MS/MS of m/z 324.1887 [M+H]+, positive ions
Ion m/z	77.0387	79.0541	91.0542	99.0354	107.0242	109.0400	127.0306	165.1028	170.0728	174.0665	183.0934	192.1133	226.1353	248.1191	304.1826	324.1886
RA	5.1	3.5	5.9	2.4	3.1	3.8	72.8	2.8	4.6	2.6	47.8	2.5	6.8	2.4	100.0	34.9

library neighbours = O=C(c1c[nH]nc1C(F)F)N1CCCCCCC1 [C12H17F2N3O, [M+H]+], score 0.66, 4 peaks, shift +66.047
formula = C17H23F2N3O
fragments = 304.1826 C17H23FN3O+, 226.1353 C11H17FN3O+, 183.0934 C9H12FN2O+, 127.0306 C5H4FN2O+, 91.0542 C7H7+
groups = amide; pyrrolidine; pyrazole
smiles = C1C2CC=CCC2CN1C(=O)c1nn(CC(C)C)cc1C(F)F
name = 2-[4-(difluoromethyl)-1-(2-methylpropyl)-1H-pyrazole-3-carbonyl]-2,3,3a,4,7,7a-hexahydro-1H-isoindole
instrument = Bruker timsTOF Pro 2
collision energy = 20/40/60 eV combined
ccs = 176.0
